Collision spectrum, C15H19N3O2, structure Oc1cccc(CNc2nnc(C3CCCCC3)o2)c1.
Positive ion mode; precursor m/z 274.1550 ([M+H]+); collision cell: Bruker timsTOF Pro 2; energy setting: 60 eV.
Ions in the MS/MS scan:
77.0388 | 100 <C6H5+>; 79.0545 | 22 <C6H7+>
107.0497 | 75 <C7H7O+>
Ion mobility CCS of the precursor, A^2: 169.5
